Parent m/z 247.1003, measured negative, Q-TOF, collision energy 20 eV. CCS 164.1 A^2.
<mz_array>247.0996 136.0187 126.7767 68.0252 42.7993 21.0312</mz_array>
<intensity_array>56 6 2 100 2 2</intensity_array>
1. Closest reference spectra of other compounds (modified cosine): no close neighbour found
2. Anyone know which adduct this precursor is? [M-H]-
3. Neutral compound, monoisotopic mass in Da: 248.1073
4. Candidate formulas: C12H13FN4O (+1.0 ppm), C11H20O4S (-2.6 ppm), C10H18FN2O2P (-5.7 ppm), C6H15F3N4O3 (-8.3 ppm); 14 CHNOPSFCl formulas within 10 ppm
5. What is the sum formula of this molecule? C12H13FN4O
6. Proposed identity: N-(4-fluorophenyl)-3-(1H-1,2,4-triazol-1-yl)butanamide
7. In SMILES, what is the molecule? N(C(=O)CC(C)n1cncn1)c1ccc(F)cc1
